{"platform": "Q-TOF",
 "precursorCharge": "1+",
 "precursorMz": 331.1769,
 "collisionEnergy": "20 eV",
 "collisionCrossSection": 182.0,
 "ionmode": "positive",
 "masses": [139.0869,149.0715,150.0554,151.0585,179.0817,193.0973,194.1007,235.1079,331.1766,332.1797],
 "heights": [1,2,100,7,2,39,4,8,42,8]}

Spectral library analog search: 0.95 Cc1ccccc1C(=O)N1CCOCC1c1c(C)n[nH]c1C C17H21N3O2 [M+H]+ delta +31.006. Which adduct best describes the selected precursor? [M+H]+. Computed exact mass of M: 330.1692. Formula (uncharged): C17H22N4O3. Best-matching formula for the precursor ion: C17H23N4O3+. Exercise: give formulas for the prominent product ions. 235.1079 C12H15N2O3+, 193.0973 C10H13N2O2+, 150.0554 C8H8NO2+. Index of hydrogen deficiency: 9. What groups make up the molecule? amide, methoxy, pyridine, morpholine, pyrazole. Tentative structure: COc1nc(C)ccc1C(=O)N1CCOCC1c1c(C)n[nH]c1C.
